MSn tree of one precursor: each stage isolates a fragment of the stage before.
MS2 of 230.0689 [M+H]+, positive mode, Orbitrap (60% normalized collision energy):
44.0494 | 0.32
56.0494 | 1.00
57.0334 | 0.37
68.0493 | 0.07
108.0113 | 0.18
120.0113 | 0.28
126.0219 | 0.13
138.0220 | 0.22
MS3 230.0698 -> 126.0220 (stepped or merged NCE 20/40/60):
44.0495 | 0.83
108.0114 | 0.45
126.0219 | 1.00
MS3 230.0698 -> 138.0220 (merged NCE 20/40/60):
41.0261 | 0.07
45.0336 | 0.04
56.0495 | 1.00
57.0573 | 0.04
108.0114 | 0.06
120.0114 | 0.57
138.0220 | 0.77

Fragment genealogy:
C6H16NO6S+ -(C4H8O3)-> C2H8NO3S+
C6H16NO6S+ -(C3H8O3)-> C3H8NO3S+
Which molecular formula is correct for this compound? C6H15NO6S. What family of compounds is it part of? Organic sulfonic acids and derivatives / Organosulfonic acids and derivatives. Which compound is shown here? TES. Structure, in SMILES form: O=S(=O)(O)CCNC(CO)(CO)CO.
